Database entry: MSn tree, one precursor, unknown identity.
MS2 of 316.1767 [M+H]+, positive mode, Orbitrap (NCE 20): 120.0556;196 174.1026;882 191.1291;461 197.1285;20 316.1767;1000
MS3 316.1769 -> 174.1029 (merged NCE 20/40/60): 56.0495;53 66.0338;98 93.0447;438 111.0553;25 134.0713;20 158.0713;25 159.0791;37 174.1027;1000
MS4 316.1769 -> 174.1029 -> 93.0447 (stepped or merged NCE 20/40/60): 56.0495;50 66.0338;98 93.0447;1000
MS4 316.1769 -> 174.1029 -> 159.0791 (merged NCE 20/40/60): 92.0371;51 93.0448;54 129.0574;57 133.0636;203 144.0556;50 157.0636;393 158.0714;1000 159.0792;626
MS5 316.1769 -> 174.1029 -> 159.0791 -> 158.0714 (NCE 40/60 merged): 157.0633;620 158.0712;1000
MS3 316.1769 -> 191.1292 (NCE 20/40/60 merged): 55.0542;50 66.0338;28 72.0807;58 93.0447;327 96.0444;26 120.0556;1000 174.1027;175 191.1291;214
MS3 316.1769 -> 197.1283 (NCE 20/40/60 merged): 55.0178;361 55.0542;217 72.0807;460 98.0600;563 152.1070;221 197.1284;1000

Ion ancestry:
C16H22N5O2+ -(C6H10N2O2)-> C10H12N3+ -(C5H7N)-> C5H5N2+
C16H22N5O2+ -(C6H10N2O2)-> C10H12N3+ -(CH3)-> C9H9N3+ -(H)-> C9H8N3+
C16H22N5O2+ -(C6H7NO2)-> C10H15N4+
C16H22N5O2+ -(C6H5N3)-> C10H17N2O2+
FORMULA	C16H21N5O2
SMILES	CC(C)C(NC(=O)C1CCCC(=O)N1)c1nnc2ccccn12
